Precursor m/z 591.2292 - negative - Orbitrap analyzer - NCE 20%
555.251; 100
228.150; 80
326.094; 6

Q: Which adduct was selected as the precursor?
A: [M+Cl]-
Q: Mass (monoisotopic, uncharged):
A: 556.2598
Q: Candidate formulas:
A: C31H33FN6O3 (0.0 ppm), C33H37ClN4O2 (-1.3 ppm), C20H42Cl2N10O2S (+1.4 ppm), C29H38FN4O4P (-3.0 ppm), C20H43F3N4O6S2 (+3.9 ppm); 197 CHNOPSFCl formulas within 5 ppm
Q: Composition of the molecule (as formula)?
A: C31H33FN6O3
Q: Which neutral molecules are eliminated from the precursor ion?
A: ClH (hydrogen chloride) to 555.251
Q: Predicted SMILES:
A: Cc1ccc(-n2nc(C(C)(C)C)cc2NC(=O)NCc2cc(F)ccc2Oc2ccc3c(cnn3CCO)c2)cc1
Q: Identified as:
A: Pexmetinib
